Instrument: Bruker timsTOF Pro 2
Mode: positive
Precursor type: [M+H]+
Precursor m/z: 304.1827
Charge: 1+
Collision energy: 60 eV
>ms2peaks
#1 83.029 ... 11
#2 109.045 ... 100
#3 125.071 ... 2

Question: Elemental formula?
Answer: C17H22FN3O
Question: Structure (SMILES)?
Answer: OC(CNC(c1ccc(F)cc1)C1CCC1)Cn1cccn1
Question: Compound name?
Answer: 1-{[cyclobutyl(4-fluorophenyl)methyl]amino}-3-(1H-pyrazol-1-yl)propan-2-ol
